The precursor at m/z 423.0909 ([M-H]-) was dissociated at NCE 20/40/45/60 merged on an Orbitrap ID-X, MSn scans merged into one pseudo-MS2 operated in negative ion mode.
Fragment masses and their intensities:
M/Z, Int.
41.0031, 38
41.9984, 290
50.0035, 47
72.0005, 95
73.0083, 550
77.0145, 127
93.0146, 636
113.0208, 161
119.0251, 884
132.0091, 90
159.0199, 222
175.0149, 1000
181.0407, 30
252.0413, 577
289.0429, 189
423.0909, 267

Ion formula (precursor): C21H13F2N4O4-
Assign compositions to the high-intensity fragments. 252.0413 C13H6N3O3-, 159.0199 C8H3N2O2-, 93.0146 C6H2F-, 73.0083 C6H-, 41.9984 CNO-
What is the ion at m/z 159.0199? C8H3N2O2-
How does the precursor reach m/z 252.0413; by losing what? C8H7F2NO
Identify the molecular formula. C21H14F2N4O4
RDBE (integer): 16
functional_groups: amide; phenol; methoxy; benzene ring; pyridine; aryl fluoride
Write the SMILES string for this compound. COc1ccc(-c2noc(-c3ccc(NC(=O)c4cc(F)cc(F)c4)cc3O)n2)cn1
